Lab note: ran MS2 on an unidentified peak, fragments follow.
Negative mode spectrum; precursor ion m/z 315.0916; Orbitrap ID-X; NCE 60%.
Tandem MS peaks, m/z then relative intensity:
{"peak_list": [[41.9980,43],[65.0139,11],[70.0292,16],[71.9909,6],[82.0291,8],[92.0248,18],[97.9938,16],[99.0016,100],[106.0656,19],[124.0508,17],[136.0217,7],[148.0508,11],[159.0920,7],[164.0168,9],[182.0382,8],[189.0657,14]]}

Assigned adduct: [M-H]-. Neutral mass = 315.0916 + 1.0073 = 316.0989 Da.
Even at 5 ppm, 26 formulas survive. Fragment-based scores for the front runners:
C15H16N4O2S -1.6 ppm, 100%
C10H16F4N4OS +2.5 ppm, 87%
C7H18ClFN8OS -2.6 ppm, 83%
C8H19ClFN6O2P +2.9 ppm, 84%
Best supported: C15H16N4O2S, mass error -1.6 ppm, RDBE 10.
So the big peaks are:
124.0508 C5H6N3O-, loss of C10H9NOS
106.0656 C7H8N-, loss of C8H7N3O2S
99.0016 C3H3N2S-, loss of C12H12N2O2
92.0248 C4H2N3-, loss of C11H13NO2S
41.9980 CNO-, loss of C14H15N3OS; cyanate
Possible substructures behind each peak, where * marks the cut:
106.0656 *Nc1ccccc1C
99.0016 *N(*)c1nccs1
Everything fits Cc1ccccc1NC(=O)N1CCN(c2nccs2)C(=O)C1, a C15H16N4O2S molecule.
